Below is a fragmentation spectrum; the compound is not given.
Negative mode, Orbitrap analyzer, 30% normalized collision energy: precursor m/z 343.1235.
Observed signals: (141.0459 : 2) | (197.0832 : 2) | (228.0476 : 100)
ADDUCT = [M-H]-
FORMULA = C17H20N4O2S
SMILES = CCOC(=O)C(CC)Sc1nnc(-c2c[nH]c3ccccc23)n1C
